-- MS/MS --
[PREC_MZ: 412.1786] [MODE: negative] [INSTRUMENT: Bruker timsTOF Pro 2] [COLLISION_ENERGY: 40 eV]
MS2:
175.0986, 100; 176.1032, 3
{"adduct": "[M+HCOO]-", "neutral_mass": "367.1808", "formula": "C20H22FN5O", "precursor_ion": "C21H23FN5O3-", "fragments": "175.0986 C9H11N4-", "groups": "urea, benzene ring, pyridine, aryl fluoride", "smiles": "CC(C)c1nnc2ccc(NC(=O)NC3CC(c4cccc(F)c4)C3)cn12"}
